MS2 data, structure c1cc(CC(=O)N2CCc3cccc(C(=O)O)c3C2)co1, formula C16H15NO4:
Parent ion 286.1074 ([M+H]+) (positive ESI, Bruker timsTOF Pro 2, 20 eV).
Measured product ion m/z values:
286.1088 17
268.0978 15
204.0670 2
178.0876 7
160.0766 100
